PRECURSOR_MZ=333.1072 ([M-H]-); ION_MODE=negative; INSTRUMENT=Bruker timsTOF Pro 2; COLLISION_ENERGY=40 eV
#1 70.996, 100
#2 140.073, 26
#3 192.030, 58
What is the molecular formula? C17H19FN2O2S
Any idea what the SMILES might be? Cc1nc(-c2ccc(F)cc2)sc1C(=O)NC1(CO)CCCC1
